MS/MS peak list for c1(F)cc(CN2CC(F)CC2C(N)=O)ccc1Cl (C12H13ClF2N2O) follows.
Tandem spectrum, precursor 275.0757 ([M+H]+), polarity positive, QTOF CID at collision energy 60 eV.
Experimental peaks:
dominant [over 30%]: [107.0298 143.0065]
intermediate [5 to 30%]: [83.0299 108.0373 [C7H5F+] 116.9908]
minor [up to 5%]: [123.0006]
